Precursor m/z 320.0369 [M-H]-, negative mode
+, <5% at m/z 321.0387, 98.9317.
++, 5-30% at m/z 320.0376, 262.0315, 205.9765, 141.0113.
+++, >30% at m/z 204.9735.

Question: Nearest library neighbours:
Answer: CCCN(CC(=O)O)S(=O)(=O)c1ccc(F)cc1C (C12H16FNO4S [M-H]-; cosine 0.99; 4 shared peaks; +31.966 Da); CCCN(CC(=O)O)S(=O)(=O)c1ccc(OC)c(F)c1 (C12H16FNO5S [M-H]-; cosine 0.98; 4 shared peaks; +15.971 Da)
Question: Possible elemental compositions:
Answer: C12H16ClNO5S (+1.3 ppm), C18H8FNO4 (+1.4 ppm), C9H18F2NO3PS2 (+2.5 ppm); 83 CHNOPSFCl formulas within 10 ppm
Question: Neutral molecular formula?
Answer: C12H16ClNO5S
Question: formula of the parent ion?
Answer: C12H15ClNO5S-
Question: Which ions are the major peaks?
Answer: 262.0315 C10H13ClNO3S-; 204.9735 C7H6ClO3S-; 141.0113 C7H6ClO-
Question: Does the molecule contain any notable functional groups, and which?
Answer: carboxylic acid, methoxy, sulfonamide, benzene ring, aryl chloride
Question: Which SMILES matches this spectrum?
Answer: CCCN(CC(=O)O)S(=O)(=O)c1cc(OC)ccc1Cl
Question: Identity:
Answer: 2-(N-propyl-2-chloro-5-methoxybenzenesulfonamido)acetic acid
Question: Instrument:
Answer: Bruker timsTOF Pro 2
Question: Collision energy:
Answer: 20 eV
Question: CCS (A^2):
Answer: 166.6
